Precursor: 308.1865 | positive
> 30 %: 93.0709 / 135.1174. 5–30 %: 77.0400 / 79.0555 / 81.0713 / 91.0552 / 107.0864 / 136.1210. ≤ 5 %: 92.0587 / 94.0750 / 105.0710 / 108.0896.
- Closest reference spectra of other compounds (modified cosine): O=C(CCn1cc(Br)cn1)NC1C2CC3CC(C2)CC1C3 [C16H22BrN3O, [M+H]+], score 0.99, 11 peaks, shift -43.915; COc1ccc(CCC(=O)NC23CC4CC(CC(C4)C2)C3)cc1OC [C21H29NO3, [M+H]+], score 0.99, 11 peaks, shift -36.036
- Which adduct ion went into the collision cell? [M+H]+
- Neutral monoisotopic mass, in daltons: 307.1784
- Deduce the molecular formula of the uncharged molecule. C17H25NO4
- Which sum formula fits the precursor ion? C17H26NO4+
- Fragment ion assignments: 135.1174 C10H15+, 107.0864 C8H11+, 93.0709 C7H9+
- Propose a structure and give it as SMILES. O=C(O)C1(O)CCN(C(=O)C23CC4CC(CC(C4)C2)C3)CC1
- Instrument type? Bruker timsTOF Pro 2
- CE: 60 eV
- CCS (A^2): 173.1
